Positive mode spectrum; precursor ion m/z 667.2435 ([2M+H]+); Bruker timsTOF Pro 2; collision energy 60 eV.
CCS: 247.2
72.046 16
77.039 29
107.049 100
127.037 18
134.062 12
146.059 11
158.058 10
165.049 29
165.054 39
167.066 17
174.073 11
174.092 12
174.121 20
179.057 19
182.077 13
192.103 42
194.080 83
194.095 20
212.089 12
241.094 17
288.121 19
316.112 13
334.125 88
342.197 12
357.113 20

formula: C18H17F2NO3
fragments: 334.125 C18H18F2NO3+; 194.080 C10H12NO3+; 107.049 C7H7O+
smiles: O=C(COc1ccccc1)N1CC(O)CC1c1ccc(F)c(F)c1
